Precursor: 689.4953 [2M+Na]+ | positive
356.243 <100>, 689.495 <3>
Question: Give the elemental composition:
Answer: C18H31N5O
Question: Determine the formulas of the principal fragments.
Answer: 356.243 C18H31N5NaO+
Question: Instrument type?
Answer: Bruker timsTOF Pro 2
Question: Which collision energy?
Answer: 20 eV
Question: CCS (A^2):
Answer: 284.3
